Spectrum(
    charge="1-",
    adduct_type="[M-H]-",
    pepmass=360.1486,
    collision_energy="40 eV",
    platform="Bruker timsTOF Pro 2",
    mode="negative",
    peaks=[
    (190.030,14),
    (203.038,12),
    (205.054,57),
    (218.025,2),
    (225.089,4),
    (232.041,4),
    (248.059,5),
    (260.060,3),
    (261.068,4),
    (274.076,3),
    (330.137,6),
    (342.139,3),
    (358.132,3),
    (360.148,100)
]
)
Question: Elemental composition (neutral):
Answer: C19H24ClN3O2
Question: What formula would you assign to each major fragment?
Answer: 330.137 C18H21ClN3O-; 260.060 C13H11ClN3O-; 248.059 C12H11ClN3O-; 205.054 C11H10ClN2-; 203.038 C11H8ClN2-
Question: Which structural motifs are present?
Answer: amide; alcohol; benzene ring; piperidine; imidazole; aryl chloride
Question: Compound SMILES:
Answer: CCc1[nH]c(-c2ccc(Cl)cc2)nc1C(=O)N1CCC(CO)CC1C
